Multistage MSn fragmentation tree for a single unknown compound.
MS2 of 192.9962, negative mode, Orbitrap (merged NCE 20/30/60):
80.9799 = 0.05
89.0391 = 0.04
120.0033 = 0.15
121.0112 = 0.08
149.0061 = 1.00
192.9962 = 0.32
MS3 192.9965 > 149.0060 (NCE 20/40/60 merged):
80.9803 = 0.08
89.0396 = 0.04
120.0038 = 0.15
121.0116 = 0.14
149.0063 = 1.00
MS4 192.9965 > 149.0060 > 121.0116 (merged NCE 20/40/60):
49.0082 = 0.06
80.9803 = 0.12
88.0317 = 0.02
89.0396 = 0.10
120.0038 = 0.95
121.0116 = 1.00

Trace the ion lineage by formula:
C9H5O3S- -(CO2)-> C8H5OS- -(CO)-> C7H5S-
1. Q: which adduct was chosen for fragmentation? [M-H]-
2. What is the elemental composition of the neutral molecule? C9H6O3S
3. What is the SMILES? O=C(O)c1cc(O)c2sccc2c1
